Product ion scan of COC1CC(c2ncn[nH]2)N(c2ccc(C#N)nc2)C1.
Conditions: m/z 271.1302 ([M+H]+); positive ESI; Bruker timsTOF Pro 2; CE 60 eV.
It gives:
mz 144.056 abund 100 "C8H6N3+", mz 117.046 abund 95 "C7H5N2+", mz 104.037 abund 73 "C6H4N2+", mz 132.056 abund 59 "C7H6N3+", mz 170.071 abund 58 "C10H8N3+", mz 143.059 abund 50 "C9H7N2+", mz 116.050 abund 34, mz 105.045 abund 33 "C6H5N2+", mz 90.034 abund 31 "C6H4N+", mz 103.030 abund 28 "C6H3N2+", mz 142.053 abund 25 "C9H6N2+"
CCS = 165.1
